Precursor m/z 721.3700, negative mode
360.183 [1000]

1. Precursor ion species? [2M-H]-
2. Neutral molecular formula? C20H27NO5
3. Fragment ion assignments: 360.183 C20H26NO5-
4. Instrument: Bruker timsTOF Pro 2
5. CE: 20 eV
6. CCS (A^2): 273.3
